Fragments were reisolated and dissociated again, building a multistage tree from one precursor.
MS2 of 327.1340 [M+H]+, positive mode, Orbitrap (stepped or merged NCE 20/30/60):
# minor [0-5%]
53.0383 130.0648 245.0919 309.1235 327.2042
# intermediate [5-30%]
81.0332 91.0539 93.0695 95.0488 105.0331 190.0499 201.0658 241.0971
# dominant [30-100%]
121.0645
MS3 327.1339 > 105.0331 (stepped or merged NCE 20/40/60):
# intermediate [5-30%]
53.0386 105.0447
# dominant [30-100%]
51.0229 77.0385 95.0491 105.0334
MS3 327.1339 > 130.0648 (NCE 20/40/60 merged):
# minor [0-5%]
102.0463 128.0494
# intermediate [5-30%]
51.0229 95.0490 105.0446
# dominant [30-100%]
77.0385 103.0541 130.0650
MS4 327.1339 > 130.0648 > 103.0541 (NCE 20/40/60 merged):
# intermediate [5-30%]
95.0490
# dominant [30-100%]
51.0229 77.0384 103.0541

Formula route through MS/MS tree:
C18H19N2O4+ -(C11H14N2O3)-> C7H5O+
C18H19N2O4+ -(C9H11NO4)-> C9H8N+ -(CHN)-> C8H7+
1. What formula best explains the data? C18H18N2O4
2. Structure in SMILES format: CC(O)(CNC(=O)c1cc(-c2ccccc2)on1)Cc1ccco1
